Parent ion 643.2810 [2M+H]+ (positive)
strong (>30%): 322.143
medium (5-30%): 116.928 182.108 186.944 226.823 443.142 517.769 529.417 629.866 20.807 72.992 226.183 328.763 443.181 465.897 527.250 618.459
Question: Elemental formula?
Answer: C20H19NO3
Question: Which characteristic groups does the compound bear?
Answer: amide; benzene ring
Question: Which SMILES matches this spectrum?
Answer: Cc1cccc(C)c1NC(=O)c1cc(=O)c2ccc(C)c(C)c2o1
Question: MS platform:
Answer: Bruker timsTOF Pro 2
Question: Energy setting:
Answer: 20 eV
Question: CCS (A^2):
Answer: 238.0
